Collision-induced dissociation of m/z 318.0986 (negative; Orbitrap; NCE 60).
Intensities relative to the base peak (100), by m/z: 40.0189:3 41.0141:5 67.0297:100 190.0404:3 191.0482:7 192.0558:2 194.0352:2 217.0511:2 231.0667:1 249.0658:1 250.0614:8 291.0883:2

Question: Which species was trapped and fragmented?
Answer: [M-H]-
Question: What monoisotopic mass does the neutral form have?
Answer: 319.1069
Question: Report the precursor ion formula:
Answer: C17H12N5O2-
Question: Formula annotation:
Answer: C17H13N5O2
Question: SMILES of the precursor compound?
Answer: COC(=O)c1cc2c([nH]c3ccccc32)c(-c2ccnc(N)n2)n1
